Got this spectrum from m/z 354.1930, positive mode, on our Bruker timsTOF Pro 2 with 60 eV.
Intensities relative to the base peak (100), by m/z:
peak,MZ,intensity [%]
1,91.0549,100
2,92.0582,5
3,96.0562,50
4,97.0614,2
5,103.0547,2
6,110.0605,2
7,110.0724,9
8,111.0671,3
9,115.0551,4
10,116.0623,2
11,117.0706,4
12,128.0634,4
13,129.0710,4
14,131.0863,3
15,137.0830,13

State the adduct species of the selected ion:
[M+H]+
Formula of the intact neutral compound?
C19H23N5O2
Tentative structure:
Cc1nnc2n1CC(C(N)=O)N(C(=O)CC1CC(c3ccccc3)C1)C2
Compound:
3-methyl-7-[2-(3-phenylcyclobutyl)acetyl]-5H,6H,7H,8H-[1,2,4]triazolo[4,3-a]pyrazine-6-carboxamide
